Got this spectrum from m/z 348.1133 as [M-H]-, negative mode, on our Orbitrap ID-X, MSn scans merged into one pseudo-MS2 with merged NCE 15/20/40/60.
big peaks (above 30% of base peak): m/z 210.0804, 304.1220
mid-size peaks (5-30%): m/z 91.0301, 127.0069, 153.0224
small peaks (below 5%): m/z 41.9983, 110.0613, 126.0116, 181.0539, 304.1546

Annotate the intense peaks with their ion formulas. 304.1220 C16H19ClN3O-, 210.0804 C10H13ClN3-, 181.0539 C9H10ClN2-, 153.0224 C7H6ClN2-, 127.0069 C5H4ClN2-, 91.0301 C5H3N2-
Interpret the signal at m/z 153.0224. C7H6ClN2-
So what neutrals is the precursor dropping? CO2 (carbon dioxide) to 304.1220
What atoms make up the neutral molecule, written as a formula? C17H20ClN3O3
Molecular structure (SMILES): O=C(O)C1(C(=O)N2CCC(Nc3ncccc3Cl)CC2)CC=CC1
